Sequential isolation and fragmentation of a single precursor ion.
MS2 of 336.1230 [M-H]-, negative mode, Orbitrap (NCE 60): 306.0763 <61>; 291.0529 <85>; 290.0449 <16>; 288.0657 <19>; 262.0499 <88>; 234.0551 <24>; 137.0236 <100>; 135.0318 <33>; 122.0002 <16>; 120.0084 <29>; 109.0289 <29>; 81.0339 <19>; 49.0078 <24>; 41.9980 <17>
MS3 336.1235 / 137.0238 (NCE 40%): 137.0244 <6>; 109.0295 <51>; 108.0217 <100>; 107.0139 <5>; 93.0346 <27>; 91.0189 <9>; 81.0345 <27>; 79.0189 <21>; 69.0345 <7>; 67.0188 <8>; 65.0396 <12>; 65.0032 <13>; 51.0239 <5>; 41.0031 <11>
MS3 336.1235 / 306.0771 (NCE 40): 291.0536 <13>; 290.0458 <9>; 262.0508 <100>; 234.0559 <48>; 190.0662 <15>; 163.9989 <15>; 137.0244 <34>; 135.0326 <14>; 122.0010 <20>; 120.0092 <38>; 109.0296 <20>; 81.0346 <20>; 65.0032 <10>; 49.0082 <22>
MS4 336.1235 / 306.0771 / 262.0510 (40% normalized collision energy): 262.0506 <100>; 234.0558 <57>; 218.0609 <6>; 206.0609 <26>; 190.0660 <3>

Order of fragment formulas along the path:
C20H18NO4-, minus C2H6 gives C18H12NO4-, minus C2H4O gives C16H8NO3-
FORMULA	C20H19NO4
SMILES	COc1cc(C(=O)Nc2ccc3ccccc3c2)cc(OC)c1OC
